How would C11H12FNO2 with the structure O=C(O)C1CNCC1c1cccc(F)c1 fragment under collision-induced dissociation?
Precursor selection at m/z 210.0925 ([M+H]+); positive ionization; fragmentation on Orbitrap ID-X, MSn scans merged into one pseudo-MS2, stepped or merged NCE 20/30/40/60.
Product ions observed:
dominant (over 30%)	163.0553 [C10H8FO+], 147.0603 [C10H8F+], 192.0818 [C11H11FNO+], 210.0925 [C11H13FNO2+], 146.0526 [C10H7F+], 135.0604 [C9H8F+], 115.0541 [C9H7+]
intermediate (5 to 30%)	109.0447 [C7H6F+], 145.0648 [C10H9O+], 133.0447 [C9H6F+], 149.0760 [C10H10F+], 125.0385 [C10H5+], 148.0556 [C9H7FN+], 127.0542 [C10H7+]
minor (up to 5%)	174.0714 [C11H9FN+], 145.0447 [C10H6F+], 89.0385 [C7H5+]
